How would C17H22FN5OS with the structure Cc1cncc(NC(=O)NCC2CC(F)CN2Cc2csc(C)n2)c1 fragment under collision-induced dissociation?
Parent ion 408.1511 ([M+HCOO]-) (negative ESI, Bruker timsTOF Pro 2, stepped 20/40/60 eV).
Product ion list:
large [30-100%] at m/z 107.0616 / 362.1462.
medium [5-30%] at m/z 254.0768.
Collision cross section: 200.3
